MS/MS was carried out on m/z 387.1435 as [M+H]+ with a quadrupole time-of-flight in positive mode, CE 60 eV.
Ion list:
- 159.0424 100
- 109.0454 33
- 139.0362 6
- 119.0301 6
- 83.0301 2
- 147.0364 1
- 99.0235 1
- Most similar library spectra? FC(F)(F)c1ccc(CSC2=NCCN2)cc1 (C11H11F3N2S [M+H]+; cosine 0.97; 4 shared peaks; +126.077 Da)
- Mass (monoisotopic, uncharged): 386.1354
- Which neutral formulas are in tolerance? C20H17F3N4O (+2.0 ppm), C18H22N6S2 (+3.9 ppm), C11H20F6N4O4 (-6.9 ppm); 130 CHNOPSFCl formulas within 10 ppm
- Formula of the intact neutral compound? C20H17F3N4O
- What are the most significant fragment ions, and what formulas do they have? 159.0424 C8H6F3+
- Report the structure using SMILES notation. CCCc1nc2c3ccccc3n(Cc3cccc(C(F)(F)F)c3)c(=O)n2n1
